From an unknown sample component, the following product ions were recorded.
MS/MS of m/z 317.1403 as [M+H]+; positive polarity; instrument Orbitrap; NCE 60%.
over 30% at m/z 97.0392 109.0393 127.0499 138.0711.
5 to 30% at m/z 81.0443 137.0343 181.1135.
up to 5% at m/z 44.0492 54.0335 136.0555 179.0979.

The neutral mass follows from [M+H]+ as 317.1403 - 1.0073 = 316.1330 Da.
Within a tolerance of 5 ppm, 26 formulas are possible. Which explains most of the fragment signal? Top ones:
C16H17FN4O2 -1.7 ppm, 100%
C9H14F2N10O +3.2 ppm, 85%
C17H21N2O2P -3.3 ppm, 90%
C11H20N6O3S +4.0 ppm, 91%
Formula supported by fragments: C16H17FN4O2, -1.7 ppm, RDBE 10.
Subformula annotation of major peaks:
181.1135 C10H14FN2+, loss of C6H4N2O2
138.0711 C8H9FN+, loss of C8H9N3O2
137.0343 C6H5N2O2+, loss of C10H13FN2
136.0555 C8H7FN+, loss of C8H11N3O2
109.0393 C5H5N2O+, loss of C11H13FN2O
97.0392 C4H5N2O+, loss of C12H13FN2O
81.0443 C4H5N2+, loss of C12H13FN2O2
54.0335 C3H4N+, loss of C13H14FN3O2
44.0492 C2H6N+, loss of C14H12FN3O2
Interpreted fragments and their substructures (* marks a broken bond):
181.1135 *N1CCN(c2ccc(F)cc2)CC1
137.0343 *C(=O)Cn1ncccc1=O
109.0393 *Cn1ncccc1=O
97.0392 *n1ncccc1=O
The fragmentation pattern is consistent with O=C(Cn1ncccc1=O)N1CCN(c2ccc(F)cc2)CC1, formula C16H17FN4O2.
